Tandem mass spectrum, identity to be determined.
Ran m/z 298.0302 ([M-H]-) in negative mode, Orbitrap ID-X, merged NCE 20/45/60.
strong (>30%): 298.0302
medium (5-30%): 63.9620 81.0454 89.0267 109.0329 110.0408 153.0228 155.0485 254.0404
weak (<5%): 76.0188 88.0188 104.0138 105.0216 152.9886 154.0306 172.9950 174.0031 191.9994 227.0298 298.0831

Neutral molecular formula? C11H10FN3O4S. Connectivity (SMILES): Cn1cc(S(=O)(=O)Nc2ccc(C(=O)O)cc2F)cn1.
